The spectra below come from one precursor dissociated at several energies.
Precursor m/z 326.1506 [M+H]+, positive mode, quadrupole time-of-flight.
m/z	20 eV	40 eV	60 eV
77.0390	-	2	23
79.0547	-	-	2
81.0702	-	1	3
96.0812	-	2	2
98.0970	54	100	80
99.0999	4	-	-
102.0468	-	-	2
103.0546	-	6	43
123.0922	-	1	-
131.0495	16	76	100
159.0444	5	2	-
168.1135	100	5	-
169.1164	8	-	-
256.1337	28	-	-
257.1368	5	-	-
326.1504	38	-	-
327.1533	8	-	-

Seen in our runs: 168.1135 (C8H14N3O+) tops the low-energy scan, 131.0495 (C9H7O+) tops the high-energy scan.
fragments: 256.1337 C16H18NO2+; 168.1135 C8H14N3O+; 131.0495 C9H7O+; 103.0546 C8H7+; 98.0970 C6H12N+; 77.0390 C6H5+
formula: C18H19N3O3
smiles: O=C(Cc1coc2ccccc12)N1CCCCCC1c1ncon1
